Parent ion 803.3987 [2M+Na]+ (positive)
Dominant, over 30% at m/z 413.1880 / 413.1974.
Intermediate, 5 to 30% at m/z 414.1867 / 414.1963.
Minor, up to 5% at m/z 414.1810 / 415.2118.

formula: C23H26N4O2
precursor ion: C46H52N8NaO4+
instrument: Bruker timsTOF Pro 2
collision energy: 20 eV
ccs: 278.5
